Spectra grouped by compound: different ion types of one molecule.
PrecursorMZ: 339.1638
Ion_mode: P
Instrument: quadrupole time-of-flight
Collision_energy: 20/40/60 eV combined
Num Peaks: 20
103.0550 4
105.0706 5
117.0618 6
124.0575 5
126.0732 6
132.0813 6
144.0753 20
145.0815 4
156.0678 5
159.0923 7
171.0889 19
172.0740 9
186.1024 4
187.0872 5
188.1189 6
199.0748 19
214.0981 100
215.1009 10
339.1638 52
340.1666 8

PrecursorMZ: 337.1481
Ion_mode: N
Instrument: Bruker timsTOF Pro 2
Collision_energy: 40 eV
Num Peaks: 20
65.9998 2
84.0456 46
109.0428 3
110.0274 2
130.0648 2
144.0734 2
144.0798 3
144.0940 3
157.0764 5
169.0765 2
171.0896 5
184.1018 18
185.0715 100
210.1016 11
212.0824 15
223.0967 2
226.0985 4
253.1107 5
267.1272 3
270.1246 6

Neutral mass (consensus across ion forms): 338.1565 from 339.1638 as [M+H]+, 338.1554 from 337.1481 as [M-H]-
{"formula": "C16H20F2N4O2", "fragments": "from the [M-H]- precursor, 270.1246 C15H16N3O2-; 212.0824 C12H10N3O-; 185.0715 C11H9N2O-; 171.0896 C6H11N4O2-; 84.0456 C4H6NO-", "smiles": "Cc1ccc(-n2cc(NC(=O)N(CCO)CC(F)F)cn2)c(C)c1"}
